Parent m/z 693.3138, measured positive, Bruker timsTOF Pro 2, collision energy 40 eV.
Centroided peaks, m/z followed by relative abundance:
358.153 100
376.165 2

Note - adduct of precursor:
[2M+Na]+
What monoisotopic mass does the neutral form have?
335.1634
Empirical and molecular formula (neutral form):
C20H21N3O2
Parent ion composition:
C40H42N6NaO4+
Fragment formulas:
358.153 C20H21N3NaO2+
